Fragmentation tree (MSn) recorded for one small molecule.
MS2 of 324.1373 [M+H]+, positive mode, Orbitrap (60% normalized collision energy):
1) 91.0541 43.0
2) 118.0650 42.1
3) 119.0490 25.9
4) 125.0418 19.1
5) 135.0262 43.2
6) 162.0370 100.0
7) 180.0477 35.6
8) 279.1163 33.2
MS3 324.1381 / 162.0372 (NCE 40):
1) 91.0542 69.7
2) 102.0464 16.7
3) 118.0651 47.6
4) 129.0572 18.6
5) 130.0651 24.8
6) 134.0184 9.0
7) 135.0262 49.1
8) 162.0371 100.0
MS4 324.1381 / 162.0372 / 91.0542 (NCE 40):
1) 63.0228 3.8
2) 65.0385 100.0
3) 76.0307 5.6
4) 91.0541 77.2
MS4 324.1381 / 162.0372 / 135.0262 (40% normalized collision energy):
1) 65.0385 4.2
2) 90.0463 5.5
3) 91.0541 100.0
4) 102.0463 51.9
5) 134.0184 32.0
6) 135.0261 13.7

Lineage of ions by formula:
C15H22N3O3S+, minus C6H14N2O3 gives C9H8NS+, minus CHN gives C8H7S+
{"formula": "C15H21N3O3S", "smiles": "NC(=O)C1(O)CCN(C(=O)c2scnc2C2CCCC2)CC1"}
